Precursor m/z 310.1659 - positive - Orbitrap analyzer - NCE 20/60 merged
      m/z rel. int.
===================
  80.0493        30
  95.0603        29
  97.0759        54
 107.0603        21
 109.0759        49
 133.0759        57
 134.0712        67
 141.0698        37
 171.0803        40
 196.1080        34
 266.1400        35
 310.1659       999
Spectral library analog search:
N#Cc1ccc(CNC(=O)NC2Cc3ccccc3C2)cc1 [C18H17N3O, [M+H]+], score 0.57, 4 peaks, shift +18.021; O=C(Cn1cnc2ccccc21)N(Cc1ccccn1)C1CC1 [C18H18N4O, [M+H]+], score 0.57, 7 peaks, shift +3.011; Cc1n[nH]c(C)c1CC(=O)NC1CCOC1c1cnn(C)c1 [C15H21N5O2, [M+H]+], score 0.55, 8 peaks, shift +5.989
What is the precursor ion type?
[M+H]+
Give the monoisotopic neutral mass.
309.1590
Candidate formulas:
C9H23N7O3S (+1.0 ppm), C17H19N5O (-1.1 ppm), C9H21ClFN9 (-2.0 ppm), C16H23NO5 (+3.2 ppm), C14H25F2NO2S (+3.9 ppm); 11 CHNOPSFCl formulas within 5 ppm
Composition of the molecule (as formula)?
C17H19N5O
Formula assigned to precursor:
C17H20N5O+
Top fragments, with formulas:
266.1400 C15H16N5+
Equivalents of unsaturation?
11
Predicted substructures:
benzene ring; morpholine; pyrimidine
Structure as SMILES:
Cc1ccc(-c2nc3nc(C)cc(N4CCOCC4)n3n2)cc1
